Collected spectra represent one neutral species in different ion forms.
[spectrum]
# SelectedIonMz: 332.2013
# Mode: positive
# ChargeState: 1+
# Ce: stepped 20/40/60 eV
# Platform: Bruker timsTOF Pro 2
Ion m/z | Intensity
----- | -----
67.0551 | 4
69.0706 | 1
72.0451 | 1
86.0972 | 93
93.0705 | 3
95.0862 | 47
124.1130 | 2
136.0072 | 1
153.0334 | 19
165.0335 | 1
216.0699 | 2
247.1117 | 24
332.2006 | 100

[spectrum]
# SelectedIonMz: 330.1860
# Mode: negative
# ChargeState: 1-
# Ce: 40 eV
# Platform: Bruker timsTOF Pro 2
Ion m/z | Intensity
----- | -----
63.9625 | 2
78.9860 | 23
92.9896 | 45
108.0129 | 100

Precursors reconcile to 331.1940 from 332.2013 as [M+H]+; 331.1933 from 330.1860 as [M-H]-.
From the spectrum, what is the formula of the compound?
C15H29N3O3S
Peak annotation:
from the [M-H]- precursor, 108.0129 C2H6NO2S-; 92.9896 CH3NO2S-; 78.9860 CH3O2S-
Assigned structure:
CNS(=O)(=O)CC(=O)NCC1(N2CCCCC2)CCCCC1
